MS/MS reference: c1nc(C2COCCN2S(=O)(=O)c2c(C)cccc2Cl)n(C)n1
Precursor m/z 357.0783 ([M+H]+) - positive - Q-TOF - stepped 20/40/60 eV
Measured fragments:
ABUNDANT, >30%:
357.079 [C14H18ClN4O3S+]; 125.016 [C7H6Cl+]
LESS ABUNDANT, 5-30%:
274.031 [C11H13ClNO3S+]; 84.056 [C3H6N3+]; 84.045 [C4H6NO+]; 172.983 [C7H6ClOS+]; 260.015 [C10H11ClNO3S+]; 188.978 [C7H6ClO2S+]
LOW ABUNDANCE, <5%:
89.039 [C7H5+]; 144.988 [C6H6ClS+]; 110.072 [C5H8N3+]; 272.026; 99.000; 126.067 [C5H8N3O+]; 109.011 [C6H5S+]; 232.019 [C9H11ClNO2S+]
